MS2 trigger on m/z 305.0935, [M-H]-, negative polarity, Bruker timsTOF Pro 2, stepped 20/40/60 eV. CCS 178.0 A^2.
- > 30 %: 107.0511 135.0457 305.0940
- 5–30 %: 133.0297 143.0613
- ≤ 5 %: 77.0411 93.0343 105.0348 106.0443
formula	C18H14N2O3
groups	amide; benzene ring; pyridine
smiles	c1(NC(=O)Cc2ccc3c(c2)OCO3)ccc2ncccc2c1
